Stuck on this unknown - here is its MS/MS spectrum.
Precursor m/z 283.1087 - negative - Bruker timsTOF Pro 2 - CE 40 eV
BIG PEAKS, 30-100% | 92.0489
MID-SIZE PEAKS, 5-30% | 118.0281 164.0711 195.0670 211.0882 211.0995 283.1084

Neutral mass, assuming [M-H]-: 283.1087 + 1.0073 = 284.1160 Da.
10 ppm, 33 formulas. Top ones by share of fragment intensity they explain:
C16H16N2O3 -0.4 ppm, 100%
C10H17N6O2P +3.2 ppm, 100%
C13H17FN2O4 -4.4 ppm, 100%
C9H13FN8O2 +5.0 ppm, 100%
C7H21N6O2PS -8.6 ppm, 100%
Tied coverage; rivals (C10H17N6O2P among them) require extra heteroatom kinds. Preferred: C16H16N2O3, -0.4 ppm, RDBE 10.
Which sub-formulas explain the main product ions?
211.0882 C13H11N2O-, loss of C3H4O2
195.0670 C13H9NO-, loss of C3H6NO2
164.0711 C9H10NO2-, loss of C7H5NO
118.0281 C7H4NO-, loss of C9H11NO2
92.0489 C6H6N-, loss of C10H9NO3
The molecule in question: 4-(2-methoxyacetamido)-N-phenylbenzamide (C16H16N2O3), SMILES COCC(=O)Nc1ccc(C(=O)Nc2ccccc2)cc1.
Similar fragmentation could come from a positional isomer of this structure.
